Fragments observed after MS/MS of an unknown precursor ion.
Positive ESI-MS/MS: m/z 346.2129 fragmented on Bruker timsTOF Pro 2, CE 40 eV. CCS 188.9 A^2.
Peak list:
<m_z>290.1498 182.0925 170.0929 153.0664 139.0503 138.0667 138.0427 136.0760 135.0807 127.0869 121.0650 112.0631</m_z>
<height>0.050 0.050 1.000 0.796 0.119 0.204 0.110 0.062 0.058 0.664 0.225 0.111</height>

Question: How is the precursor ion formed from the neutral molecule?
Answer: [M+H]+
Question: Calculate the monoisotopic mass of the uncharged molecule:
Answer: 345.2052
Question: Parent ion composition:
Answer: C19H28N3O3+
Question: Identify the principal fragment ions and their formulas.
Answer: 170.0929 C7H12N3O2+; 153.0664 C7H9N2O2+; 138.0667 C6H8N3O+; 127.0869 C6H11N2O+; 121.0650 C8H9O+
Question: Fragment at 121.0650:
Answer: C8H9O+
Question: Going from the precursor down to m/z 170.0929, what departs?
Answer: C12H16O
Question: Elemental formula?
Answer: C19H27N3O3
Question: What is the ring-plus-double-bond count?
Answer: 8
Question: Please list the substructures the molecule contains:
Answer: amide; methoxy; benzene ring; pyrazole
Question: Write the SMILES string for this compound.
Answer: COc1c(C(=O)NCc2ccc(C)cc2OC(C)(C)C)c(C)nn1C
